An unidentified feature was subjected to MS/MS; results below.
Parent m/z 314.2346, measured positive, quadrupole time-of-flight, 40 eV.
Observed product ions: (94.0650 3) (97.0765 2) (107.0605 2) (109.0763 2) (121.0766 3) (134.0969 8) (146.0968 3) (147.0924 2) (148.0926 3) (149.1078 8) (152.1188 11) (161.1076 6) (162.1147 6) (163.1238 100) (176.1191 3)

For [M+H]+ the neutral molecule weighs 314.2346 - 1.0073 = 313.2273.
Searched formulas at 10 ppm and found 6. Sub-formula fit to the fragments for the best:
C15H28FN5O -1.5 ppm, 90%
C18H27N5 +2.2 ppm, 94%
C15H31N5S -8.6 ppm, 86%
Chosen: C18H27N5. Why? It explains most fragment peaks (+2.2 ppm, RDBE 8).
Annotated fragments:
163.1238 C10H15N2+, loss of C8H13N3
162.1147 C10H14N2+, loss of C8H14N3
161.1076 C10H13N2+, loss of C8H15N3
152.1188 C8H14N3+, loss of C10H14N2
149.1078 C9H13N2+, loss of C9H15N3
134.0969 C9H12N+, loss of C9H16N4
94.0650 C6H8N+, loss of C12H20N4
Likely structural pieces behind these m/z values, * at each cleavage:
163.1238 *Cc1ccc(N2CCCC2)nc1
162.1147 *Cc1ccc(N2CCCC2)nc1
161.1076 *Cc1ccc(N2CCCC2)nc1
152.1188 *NC(CC)c1cnn(CC)c1
Everything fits c1(CNC(CC)c2cnn(CC)c2)ccc(N2CCCC2)nc1, a C18H27N5 molecule.
